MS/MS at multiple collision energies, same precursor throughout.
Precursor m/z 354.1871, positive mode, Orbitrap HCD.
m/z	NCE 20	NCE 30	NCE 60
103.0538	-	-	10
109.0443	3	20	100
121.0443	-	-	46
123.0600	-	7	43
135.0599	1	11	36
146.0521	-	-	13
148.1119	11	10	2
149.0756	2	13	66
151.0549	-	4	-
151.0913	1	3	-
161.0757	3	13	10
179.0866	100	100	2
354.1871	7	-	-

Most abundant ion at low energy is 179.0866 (C11H12FO+); at high energy it is 109.0443 (C7H6F+).
{"adduct": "[M+H-H2O]+", "fragments": "179.0866 C11H12FO+, 161.0757 C11H10F+, 149.0756 C10H10F+, 148.1119 C10H14N+, 146.0521 C10H7F+, 135.0599 C9H8F+, 123.0600 C8H8F+, 121.0443 C8H6F+", "formula": "C22H26FNO3", "smiles": "c1cc(F)ccc1C1(C(=O)NCC(O)c2cc(C)cc(C)c2)CCOCC1"}
